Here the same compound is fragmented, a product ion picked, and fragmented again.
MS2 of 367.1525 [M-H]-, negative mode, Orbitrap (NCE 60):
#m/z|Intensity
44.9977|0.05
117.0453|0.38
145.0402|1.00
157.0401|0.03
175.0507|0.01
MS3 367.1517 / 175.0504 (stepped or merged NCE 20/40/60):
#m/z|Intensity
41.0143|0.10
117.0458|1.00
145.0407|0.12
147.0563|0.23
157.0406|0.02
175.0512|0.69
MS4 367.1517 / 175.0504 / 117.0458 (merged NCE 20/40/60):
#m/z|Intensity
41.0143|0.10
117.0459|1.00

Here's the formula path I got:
C18H19N6O3-, minus C9H12N4O gives C9H7N2O2-, minus C2H2O2 gives C7H5N2-
Formula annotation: C18H20N6O3
Predicted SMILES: O=C(C(O)C(O)c1nc2ccccc2[nH]1)N1CCN(c2ncccn2)CC1
